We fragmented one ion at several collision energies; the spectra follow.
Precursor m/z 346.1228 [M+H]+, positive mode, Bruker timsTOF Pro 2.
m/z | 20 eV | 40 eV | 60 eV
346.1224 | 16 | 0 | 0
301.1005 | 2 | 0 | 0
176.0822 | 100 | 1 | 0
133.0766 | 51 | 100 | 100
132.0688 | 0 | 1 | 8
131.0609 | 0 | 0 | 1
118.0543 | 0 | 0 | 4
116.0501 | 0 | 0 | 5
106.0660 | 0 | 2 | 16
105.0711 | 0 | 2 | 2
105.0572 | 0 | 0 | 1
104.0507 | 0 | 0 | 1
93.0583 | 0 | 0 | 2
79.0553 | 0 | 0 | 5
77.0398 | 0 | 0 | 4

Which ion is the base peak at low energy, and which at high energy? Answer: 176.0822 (C9H10N3O+) and 133.0766 (C8H9N2+), respectively.
Fragment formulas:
176.0822 C9H10N3O+, 133.0766 C8H9N2+, 106.0660 C7H8N+
Write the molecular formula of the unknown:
C17H19N3O3S
SMILES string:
O=C(N)N1CCc2cc(NS(=O)(=O)c3cc(C)ccc3C)ccc21
Compound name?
5-(2,5-dimethylbenzenesulfonamido)-2,3-dihydro-1H-indole-1-carboxamide
